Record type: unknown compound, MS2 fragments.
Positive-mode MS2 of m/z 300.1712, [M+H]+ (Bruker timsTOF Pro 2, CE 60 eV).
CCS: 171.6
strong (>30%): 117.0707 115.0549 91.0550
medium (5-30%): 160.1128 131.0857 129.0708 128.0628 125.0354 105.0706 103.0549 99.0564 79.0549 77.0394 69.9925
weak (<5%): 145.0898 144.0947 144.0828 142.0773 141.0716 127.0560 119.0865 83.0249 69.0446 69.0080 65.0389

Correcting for [M+H]+, the parent compound comes out at 300.1712 - 1.0073 = 299.1639 Da.
Filtering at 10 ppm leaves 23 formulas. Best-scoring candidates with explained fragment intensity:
C17H21N3O2 +1.8 ppm, 98%
C10H18FN9O +7.0 ppm, 92%
C15H20F3N3 +10.0 ppm, 88%
Second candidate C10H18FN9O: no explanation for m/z 125.0354. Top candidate C17H21N3O2: C5H5N2O2+.
Of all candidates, C17H21N3O2 explains the product ions best (+1.8 ppm, RDBE 9).
Explaining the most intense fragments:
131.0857 C10H11+, loss of C7H11N3O2
129.0708 C10H9+, loss of C7H13N3O2
128.0628 C10H8+, loss of C7H14N3O2
125.0354 C5H5N2O2+, loss of C12H17N
117.0707 C9H9+, loss of C8H13N3O2
115.0549 C9H7+, loss of C8H15N3O2
105.0706 C8H9+, loss of C9H13N3O2
103.0549 C8H7+, loss of C9H15N3O2
91.0550 C7H7+, loss of C10H15N3O2; benzyl/tropylium
Assign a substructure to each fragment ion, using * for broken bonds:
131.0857 *C(c1ccccc1)C(*)(C)C
129.0708 *C(c1ccccc1)C(*)(C)C
125.0354 *C(=O)Nc1cc(C)on1
117.0707 *CCC(*)c1ccccc1
We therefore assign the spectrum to c1c(NC(=O)N2CCC(c3ccccc3)C2(C)C)noc1C, a compound of formula C17H21N3O2.
